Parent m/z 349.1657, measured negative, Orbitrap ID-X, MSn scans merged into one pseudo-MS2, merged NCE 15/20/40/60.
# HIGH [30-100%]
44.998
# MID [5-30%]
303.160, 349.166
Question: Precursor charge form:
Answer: [M+HCOO]-
Question: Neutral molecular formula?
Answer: C18H24O4
Question: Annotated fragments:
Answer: 303.160 C18H23O4-
Question: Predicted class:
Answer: Steroids and steroid derivatives
Question: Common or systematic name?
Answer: Estetrol
Question: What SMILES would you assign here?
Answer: CC12CCC3c4ccc(O)cc4CCC3C1C(O)C(O)C2O
